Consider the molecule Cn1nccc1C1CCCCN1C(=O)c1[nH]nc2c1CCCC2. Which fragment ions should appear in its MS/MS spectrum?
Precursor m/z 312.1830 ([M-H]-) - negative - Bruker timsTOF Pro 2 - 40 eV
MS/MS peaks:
312.184 <62%> [C17H22N5O-] 230.130 <100%> [C13H16N3O-] 212.119 <11%> [C13H14N3-] 202.098 <4%> [C11H12N3O-] 190.099 <6%> [C10H12N3O-] 163.087 <3%> [C9H11N2O-] 149.072 <5%> [C8H9N2O-] 148.064 <6%> 121.076 <40%> [C7H9N2-] 119.061 <7%> [C7H7N2-] 91.030 <5%> [C5H3N2-] 81.046 <4%> [C4H5N2-].
CCS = 178.2
